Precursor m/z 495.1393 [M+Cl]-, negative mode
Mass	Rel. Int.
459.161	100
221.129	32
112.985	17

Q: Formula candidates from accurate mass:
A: C23H29ClN4O2S (-0.2 ppm), C19H34ClFO7S (+0.3 ppm), C16H28F4N6OS2 (-0.7 ppm), C18H32ClF2N2O5P (-1.4 ppm); 130 CHNOPSFCl formulas within 5 ppm
Q: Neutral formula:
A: C23H29ClN4O2S
Q: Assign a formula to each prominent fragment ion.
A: 459.161 C23H28ClN4O2S-, 221.129 C12H17N2O2-
Q: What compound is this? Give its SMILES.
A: Cc1ncc(Cl)cc1NCc1ccc(C(=O)NC(CC2CCCC2)C(=O)NC2CC2)s1
Q: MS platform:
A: Orbitrap ID-X
Q: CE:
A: NCE 20
